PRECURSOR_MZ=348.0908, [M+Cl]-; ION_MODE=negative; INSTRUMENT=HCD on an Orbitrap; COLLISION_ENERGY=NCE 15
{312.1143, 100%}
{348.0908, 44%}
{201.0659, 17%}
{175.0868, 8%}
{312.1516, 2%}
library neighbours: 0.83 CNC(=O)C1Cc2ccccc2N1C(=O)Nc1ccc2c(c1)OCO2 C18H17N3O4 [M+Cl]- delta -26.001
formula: C17H16FN3O2
smiles: CCN1C(=O)Cc2cc(NC(=O)Nc3ccc(F)cc3)ccc21
